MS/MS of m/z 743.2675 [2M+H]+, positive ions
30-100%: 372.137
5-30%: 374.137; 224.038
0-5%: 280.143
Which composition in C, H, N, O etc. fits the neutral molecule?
C19H21N3O3S
Fragmentation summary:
372.137 C19H22N3O3S+, 224.038 C10H10NO3S+
Report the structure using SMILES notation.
O=C(c1ccc(N2CCCS2(=O)=O)cc1)N1CCCC1c1ccncc1
Instrument:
Bruker timsTOF Pro 2
Which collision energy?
20/40/60 eV combined
CCS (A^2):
260.7
